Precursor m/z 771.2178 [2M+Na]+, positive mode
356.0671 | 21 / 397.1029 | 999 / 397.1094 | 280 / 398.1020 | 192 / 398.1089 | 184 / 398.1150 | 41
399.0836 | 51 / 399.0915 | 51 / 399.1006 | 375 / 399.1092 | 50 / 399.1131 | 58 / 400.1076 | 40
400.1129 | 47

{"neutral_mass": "374.1146", "formula": "C18H19ClN4O3", "groups": "amide; methoxy; benzene ring; indole; pyrrolidine; aryl chloride", "smiles": "COC1CC(c2nnc(C)o2)N(C(=O)Cc2c[nH]c3ccc(Cl)cc23)C1", "instrument": "Bruker timsTOF Pro 2", "collision_energy": "40 eV", "ccs": "257.9"}
